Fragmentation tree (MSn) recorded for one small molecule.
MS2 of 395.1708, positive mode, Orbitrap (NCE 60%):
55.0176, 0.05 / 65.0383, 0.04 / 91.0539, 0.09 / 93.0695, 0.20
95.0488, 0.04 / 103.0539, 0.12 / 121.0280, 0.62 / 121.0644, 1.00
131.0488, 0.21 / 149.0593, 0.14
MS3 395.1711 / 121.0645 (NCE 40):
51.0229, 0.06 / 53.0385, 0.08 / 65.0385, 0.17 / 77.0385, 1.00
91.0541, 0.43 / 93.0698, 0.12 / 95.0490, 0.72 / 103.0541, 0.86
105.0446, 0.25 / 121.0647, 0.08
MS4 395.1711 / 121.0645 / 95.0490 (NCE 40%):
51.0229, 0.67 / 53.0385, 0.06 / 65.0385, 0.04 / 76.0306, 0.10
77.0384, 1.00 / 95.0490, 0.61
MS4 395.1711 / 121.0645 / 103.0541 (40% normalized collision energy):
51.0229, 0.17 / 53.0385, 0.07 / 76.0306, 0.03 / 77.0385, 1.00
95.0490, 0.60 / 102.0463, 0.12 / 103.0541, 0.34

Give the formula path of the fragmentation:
C21H23N4O4+, minus C13H14N4O3 gives C8H9O+, minus C2H2 gives C6H7O+
C21H23N4O4+, minus C13H14N4O3 gives C8H9O+, minus H2O gives C8H7+
1. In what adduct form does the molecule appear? [M+H]+
2. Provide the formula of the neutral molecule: C21H22N4O4
3. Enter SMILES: O=c1[nH]c2ncccc2c(=O)n1C1CCN(C(=O)c2ccccc2OCC)CC1
4. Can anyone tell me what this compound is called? 3-(1-(2-ethoxybenzoyl)piperidin-4-yl)pyrido[2,3-d]pyrimidine-2,4(1H,3H)-dione
